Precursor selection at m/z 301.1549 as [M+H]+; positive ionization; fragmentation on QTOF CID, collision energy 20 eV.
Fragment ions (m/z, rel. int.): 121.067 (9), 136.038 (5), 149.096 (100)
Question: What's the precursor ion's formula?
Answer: C17H21N2O3+
Question: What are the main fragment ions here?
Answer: 149.096 C10H13O+; 136.038 C7H6NO2+; 121.067 C8H9O+
Question: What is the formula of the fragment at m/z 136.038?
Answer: C7H6NO2+
Question: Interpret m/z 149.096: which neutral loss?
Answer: C7H8N2O2
Question: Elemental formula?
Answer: C17H20N2O3
Question: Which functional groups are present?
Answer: amide; methoxy; benzene ring; pyridine
Question: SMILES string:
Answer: CCC(NC(=O)Cn1ccccc1=O)c1ccc(OC)cc1
